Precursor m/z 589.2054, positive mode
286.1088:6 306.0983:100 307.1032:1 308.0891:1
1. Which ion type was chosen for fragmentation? [2M+Na]+
2. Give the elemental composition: C13H18ClN3O2
3. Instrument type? Bruker timsTOF Pro 2
4. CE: 20/40/60 eV combined
5. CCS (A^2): 227.9
